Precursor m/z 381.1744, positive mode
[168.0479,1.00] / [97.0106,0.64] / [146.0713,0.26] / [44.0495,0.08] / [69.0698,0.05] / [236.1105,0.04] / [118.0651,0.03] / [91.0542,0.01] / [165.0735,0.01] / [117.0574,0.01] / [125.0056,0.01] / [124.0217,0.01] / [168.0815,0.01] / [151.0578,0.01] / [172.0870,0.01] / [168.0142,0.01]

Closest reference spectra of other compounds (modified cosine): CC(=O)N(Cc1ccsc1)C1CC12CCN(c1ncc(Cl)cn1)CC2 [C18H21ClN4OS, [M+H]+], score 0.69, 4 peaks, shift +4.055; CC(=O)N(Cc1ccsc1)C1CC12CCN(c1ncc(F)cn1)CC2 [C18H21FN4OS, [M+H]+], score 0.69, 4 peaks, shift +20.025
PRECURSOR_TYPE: [M+H]+
Exact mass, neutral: 380.1671
Proposed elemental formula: C21H24N4OS
Canonical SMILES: C(C(=O)N(CCn1ccc(-c2ccncc2)n1)C1CCCC1)c1cccs1
Which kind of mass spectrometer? Orbitrap ID-X
Energy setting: NCE 60
